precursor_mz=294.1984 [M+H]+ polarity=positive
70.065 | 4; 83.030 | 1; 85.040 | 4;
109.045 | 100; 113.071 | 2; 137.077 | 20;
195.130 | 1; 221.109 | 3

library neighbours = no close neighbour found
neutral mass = 293.1903
candidate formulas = C16H24FN3O (+2.7 ppm), C14H29FNO2P (-3.0 ppm), C16H27N3S (-4.9 ppm); 10 CHNOPSFCl formulas within 10 ppm
formula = C16H24FN3O
fragments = 137.077 C9H10F+; 109.045 C7H6F+; 70.065 C4H8N+
diagnostic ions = 109.045 = fluorobenzyl, 70.065 = pyrrolinium (proline/pyrrolidine immonium)
smiles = CCNC(=O)N1CCC(NCC(C)c2ccc(F)cc2)C1
instrument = Bruker timsTOF Pro 2
collision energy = 40 eV
ccs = 170.2
